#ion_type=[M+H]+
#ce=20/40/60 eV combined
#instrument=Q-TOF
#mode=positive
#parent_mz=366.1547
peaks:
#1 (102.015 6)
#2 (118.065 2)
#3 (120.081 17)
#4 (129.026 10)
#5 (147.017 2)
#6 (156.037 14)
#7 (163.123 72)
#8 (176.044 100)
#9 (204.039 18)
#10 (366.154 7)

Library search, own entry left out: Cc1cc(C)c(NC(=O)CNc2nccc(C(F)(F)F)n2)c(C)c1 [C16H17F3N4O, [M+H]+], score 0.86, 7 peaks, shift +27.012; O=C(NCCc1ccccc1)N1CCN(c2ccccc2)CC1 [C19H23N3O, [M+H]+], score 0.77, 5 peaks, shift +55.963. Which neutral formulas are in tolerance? C17H18F3N5O (+3.0 ppm), C13H23F4NO6 (+3.5 ppm), C11H20FN7O6 (+4.1 ppm), C12H21F2N7O2S (+7.9 ppm); 69 CHNOPSFCl formulas within 10 ppm. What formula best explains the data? C17H18F3N5O. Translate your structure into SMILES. O=C(CNc1nccc(C(F)(F)F)n1)N1CCN(c2ccccc2)CC1.
